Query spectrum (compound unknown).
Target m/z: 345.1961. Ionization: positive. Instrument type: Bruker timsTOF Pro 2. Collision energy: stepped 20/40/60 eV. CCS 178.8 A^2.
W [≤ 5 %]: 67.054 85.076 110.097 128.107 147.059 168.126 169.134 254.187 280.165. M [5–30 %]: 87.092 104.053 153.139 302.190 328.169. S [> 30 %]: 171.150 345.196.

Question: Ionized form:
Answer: [M+H]+
Question: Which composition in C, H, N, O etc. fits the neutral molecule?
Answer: C15H28N4O3S
Question: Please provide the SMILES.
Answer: CSCCC(NC(N)=O)C(=O)N1CCN(C2CCCC2O)CC1
